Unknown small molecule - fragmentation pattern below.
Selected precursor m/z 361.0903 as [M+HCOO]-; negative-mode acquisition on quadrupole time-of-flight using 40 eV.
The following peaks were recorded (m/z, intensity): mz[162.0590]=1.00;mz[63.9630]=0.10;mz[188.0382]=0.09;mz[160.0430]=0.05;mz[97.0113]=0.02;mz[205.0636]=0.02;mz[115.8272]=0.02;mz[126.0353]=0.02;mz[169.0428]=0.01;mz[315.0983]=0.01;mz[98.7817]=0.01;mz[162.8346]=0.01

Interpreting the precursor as [M+HCOO]- gives M = 361.0903 - 44.9982, i.e. 316.0921 Da.
We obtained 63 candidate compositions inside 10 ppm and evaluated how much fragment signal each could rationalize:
C11H14F2N6OS +1.0 ppm, 97%
C13H20N2O3S2 +1.8 ppm, 96%
C14H13FN6S +4.6 ppm, 97%
On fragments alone C13H20N2O3S2 and C14H13FN6S are a draw. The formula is C13H20N2O3S2 (+1.8 ppm, RDBE 5).
Identify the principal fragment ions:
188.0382 C7H10NO3S-, loss of C7H11NO2S
162.0590 C6H12NO2S-, loss of C8H9NO3S
160.0430 C6H10NO2S-, loss of C8H11NO3S
63.9630 O2S-, loss of C14H21N2O3S
With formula C13H20N2O3S2, the structure that explains the spectrum is Cc1ccsc1CNC(=O)NCC1CCS(=O)(=O)CC1.
